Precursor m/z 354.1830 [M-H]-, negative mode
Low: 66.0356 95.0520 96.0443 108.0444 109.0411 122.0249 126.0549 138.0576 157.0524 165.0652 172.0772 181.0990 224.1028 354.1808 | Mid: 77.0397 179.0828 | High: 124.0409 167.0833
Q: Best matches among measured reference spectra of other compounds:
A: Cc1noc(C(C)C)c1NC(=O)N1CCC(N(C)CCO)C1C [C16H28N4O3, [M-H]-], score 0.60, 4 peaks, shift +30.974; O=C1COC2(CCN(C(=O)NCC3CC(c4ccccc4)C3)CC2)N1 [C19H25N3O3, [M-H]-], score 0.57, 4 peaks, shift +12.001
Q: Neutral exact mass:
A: 355.1896
Q: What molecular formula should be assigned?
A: C20H25N3O3
Q: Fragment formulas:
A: 181.0990 C9H13N2O2-; 179.0828 C9H11N2O2-; 167.0833 C8H11N2O2-; 138.0576 C7H8NO2-; 124.0409 C6H6NO2-; 122.0249 C6H4NO2-; 77.0397 C6H5-
Q: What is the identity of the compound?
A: 2-{3a,6a-dimethyl-4,6-dioxo-octahydropyrrolo[3,4-c]pyrrol-2-yl}-N-[cyclopropyl(phenyl)methyl]acetamide
Q: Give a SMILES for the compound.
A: CC12CN(CC(=O)NC(c3ccccc3)C3CC3)CC1(C)C(=O)NC2=O
Q: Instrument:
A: Bruker timsTOF Pro 2
Q: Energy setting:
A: 60 eV
Q: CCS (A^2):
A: 185.8
